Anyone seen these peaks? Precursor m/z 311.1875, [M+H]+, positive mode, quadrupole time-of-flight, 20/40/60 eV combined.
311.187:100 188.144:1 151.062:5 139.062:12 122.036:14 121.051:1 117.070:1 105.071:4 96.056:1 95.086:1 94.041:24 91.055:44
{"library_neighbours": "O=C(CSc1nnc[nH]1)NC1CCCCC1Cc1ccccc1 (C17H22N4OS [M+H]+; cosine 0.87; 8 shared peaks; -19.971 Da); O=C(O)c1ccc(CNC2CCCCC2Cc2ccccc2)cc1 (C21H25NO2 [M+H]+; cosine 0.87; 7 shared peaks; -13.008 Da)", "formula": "C18H22N4O", "diagnostic_ions": "91.055 = benzyl/tropylium", "groups": "amide, benzene ring", "smiles": "Nc1nccnc1C(=O)NC(Cc1ccccc1)C1CCCC1", "name": "3-amino-N-(1-cyclopentyl-2-phenylethyl)pyrazine-2-carboxamide"}
